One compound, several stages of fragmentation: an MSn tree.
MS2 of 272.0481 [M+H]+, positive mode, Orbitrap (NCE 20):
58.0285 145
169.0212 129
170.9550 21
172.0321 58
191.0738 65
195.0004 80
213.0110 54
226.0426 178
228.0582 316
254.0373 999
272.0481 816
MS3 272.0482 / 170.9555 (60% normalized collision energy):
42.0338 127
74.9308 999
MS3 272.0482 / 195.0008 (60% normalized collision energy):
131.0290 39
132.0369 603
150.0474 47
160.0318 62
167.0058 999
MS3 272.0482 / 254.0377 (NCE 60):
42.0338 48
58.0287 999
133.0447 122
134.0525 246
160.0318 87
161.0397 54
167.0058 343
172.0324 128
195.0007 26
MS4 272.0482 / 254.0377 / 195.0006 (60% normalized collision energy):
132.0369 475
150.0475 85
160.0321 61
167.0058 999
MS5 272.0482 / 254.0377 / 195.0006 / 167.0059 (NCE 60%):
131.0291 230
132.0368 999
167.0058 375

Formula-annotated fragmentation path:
C12H12ClFNO3+, minus C2H7NO2 gives C10H5ClFO+
C12H12ClFNO3+, minus H2O gives C12H10ClFNO2+, minus C2H5NO gives C10H5ClFO+, minus CO gives C9H5ClF+
FORMULA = C12H11ClFNO3
SMILES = CN1C(=O)CC(C(=O)O)C1c1ccc(Cl)c(F)c1
